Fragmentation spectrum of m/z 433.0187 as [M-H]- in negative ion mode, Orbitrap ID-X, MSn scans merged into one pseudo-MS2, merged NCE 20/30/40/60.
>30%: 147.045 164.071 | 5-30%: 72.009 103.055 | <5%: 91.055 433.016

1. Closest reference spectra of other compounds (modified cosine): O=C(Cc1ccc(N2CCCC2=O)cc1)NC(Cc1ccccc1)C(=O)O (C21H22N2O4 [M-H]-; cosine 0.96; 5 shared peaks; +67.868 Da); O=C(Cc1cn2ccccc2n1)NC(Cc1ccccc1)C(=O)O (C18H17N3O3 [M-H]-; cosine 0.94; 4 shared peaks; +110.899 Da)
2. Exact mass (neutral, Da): 434.0259
3. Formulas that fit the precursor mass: C20H16Cl2N2O3S (+0.2 ppm), C9H21Cl2FN4O6S2 (-0.9 ppm), C18H12ClFN4O4S (+1.8 ppm), C14H17Cl2N6O2PS (+2.6 ppm), C18H15ClN4O3S2 (-3.3 ppm); 189 CHNOPSFCl formulas within 5 ppm
4. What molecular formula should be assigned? C20H16Cl2N2O3S
5. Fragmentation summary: 147.045 C9H7O2-; 103.055 C8H7-; 72.009 C2H2NO2-
6. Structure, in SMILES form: O=C(Cc1csc(-c2c(Cl)cccc2Cl)n1)NC(Cc1ccccc1)C(=O)O
